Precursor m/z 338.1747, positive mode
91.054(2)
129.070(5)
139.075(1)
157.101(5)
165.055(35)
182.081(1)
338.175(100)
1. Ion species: [M+H]+
2. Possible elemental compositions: C13H27N3O5S (+0.8 ppm), C21H23NO3 (-1.1 ppm), C8H22F3N7O4 (-3.3 ppm); 20 CHNOPSFCl formulas within 5 ppm
3. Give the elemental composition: C21H23NO3
4. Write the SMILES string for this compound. COc1cc(OC)cc(C(=O)N2CC3(CC(c4ccccc4)C3)C2)c1
5. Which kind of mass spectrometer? Orbitrap ID-X
6. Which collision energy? NCE 20
